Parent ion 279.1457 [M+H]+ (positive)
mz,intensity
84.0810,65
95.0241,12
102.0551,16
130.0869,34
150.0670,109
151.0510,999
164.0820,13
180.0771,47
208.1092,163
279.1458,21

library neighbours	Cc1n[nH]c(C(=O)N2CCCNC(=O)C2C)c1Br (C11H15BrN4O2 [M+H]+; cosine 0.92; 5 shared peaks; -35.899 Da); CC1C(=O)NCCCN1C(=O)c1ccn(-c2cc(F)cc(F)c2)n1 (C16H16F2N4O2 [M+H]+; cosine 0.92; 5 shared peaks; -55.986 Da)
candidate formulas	C13H18N4O3 (+1.9 ppm), C11H23N2O4P (-4.0 ppm), C8H19ClN8O (+5.0 ppm), C12H22O7 (+6.7 ppm), C13H18F4N2 (-7.9 ppm); 12 CHNOPSFCl formulas within 10 ppm
formula	C13H18N4O3
fragments	208.1092 C10H14N3O2+, 180.0771 C8H10N3O2+, 151.0510 C7H7N2O2+, 150.0670 C7H8N3O+, 84.0810 C5H10N+
smiles	CC1C(=O)NCCCN1C(=O)c1cc2n(n1)CCCO2
instrument	Bruker timsTOF Pro 2
collision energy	40 eV
ccs	161.6
